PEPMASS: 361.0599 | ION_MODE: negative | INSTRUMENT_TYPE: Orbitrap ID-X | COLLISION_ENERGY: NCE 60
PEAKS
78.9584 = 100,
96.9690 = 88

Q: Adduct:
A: [M-H]-
Q: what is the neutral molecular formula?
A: C16H15N2O6P
Q: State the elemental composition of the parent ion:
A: C16H14N2O6P-
Q: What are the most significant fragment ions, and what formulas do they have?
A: 96.9690 H2O4P-, 78.9584 O3P-
Q: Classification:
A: Benzenoids > Benzene and substituted derivatives > Diphenylmethanes
Q: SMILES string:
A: c1ccccc1C1(c2ccccc2)NC(=O)N(COP(=O)(O)O)C1=O
Q: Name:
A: Fosphenytoin
